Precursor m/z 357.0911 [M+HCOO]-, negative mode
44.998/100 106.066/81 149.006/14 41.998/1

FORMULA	C17H16N2O2S
FRAGMENTS	149.006 C8H5OS-, 106.066 C7H8N-
SMILES	Cc1ccccc1NC(=O)NCc1cc(-c2ccoc2)cs1
INSTRUMENT	Orbitrap ID-X
COLLISION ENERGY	60% (normalized)
